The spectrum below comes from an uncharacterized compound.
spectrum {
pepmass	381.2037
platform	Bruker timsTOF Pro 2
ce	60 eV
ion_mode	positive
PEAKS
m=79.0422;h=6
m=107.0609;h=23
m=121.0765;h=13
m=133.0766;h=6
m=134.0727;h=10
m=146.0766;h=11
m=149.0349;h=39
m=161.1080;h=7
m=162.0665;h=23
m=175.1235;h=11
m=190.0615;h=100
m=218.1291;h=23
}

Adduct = [M+H]+
Formula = C20H24N6O2
Groups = amide; aniline nitrogen; pyridine; piperidine; pyrazole
Smiles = Cn1cc(C(=O)NCC2CCN(c3ccncc3)CC2)c(=O)c2cnn(C)c21
